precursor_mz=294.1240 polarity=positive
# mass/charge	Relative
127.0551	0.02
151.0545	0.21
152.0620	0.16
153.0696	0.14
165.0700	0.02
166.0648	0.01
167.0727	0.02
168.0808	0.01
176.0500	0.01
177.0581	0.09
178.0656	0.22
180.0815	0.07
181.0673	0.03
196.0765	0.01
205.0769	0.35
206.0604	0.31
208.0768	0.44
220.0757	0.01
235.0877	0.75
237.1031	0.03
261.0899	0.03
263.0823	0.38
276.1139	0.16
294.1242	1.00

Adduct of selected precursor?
[M+H]+
What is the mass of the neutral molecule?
293.1164
Which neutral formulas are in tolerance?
C17H15N3O2 (+1.0 ppm), C10H15N9S (-1.3 ppm), C14H16FN3O3 (-2.9 ppm), C6H18ClF2N7O2 (-3.9 ppm), C12H21FNO4P (-8.5 ppm); 27 CHNOPSFCl formulas within 10 ppm
So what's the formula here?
C17H15N3O2
For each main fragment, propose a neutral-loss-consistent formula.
276.1139 C17H14N3O+; 263.0823 C16H11N2O2+; 261.0899 C16H11N3O+; 237.1031 C15H13N2O+; 235.0877 C15H11N2O+; 206.0604 C14H8NO+; 205.0769 C14H9N2+
Which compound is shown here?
N-methyl-2-(4-oxo-6-phenyl-3,4-dihydroquinazolin-2-yl)acetamide
Translate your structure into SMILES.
CNC(=O)Cc1nc2ccc(-c3ccccc3)cc2c(=O)[nH]1
MS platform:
Bruker timsTOF Pro 2
CE:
20/40/60 eV combined
Collision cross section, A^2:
171.0
